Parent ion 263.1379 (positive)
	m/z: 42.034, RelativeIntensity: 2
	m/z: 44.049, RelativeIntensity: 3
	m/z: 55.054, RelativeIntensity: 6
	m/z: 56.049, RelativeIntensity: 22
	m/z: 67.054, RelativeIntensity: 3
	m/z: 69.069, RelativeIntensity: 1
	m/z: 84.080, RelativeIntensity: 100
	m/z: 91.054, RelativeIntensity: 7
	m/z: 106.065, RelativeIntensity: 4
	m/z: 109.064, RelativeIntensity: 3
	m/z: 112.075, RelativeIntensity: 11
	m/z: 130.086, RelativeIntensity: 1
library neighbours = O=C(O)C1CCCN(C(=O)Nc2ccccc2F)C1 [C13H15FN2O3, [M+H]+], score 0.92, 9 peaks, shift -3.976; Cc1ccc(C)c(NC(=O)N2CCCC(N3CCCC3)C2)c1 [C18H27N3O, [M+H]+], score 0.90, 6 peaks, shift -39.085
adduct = [M+H]+
candidate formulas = C9H19ClN6O (-1.0 ppm), C12H20F2N2S (-3.4 ppm), C14H18N2O3 (-4.3 ppm); 7 CHNOPSFCl formulas within 5 ppm
formula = C14H18N2O3
fragments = 112.075 C6H10NO+, 91.054 C7H7+, 84.080 C5H10N+, 56.049 C3H6N+, 55.054 C4H7+
smiles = Cc1cccc(NC(=O)N2CCCC(C(=O)O)C2)c1
name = 1-[(3-methylphenyl)carbamoyl]piperidine-3-carboxylic acid
instrument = Orbitrap ID-X
collision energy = NCE 60%
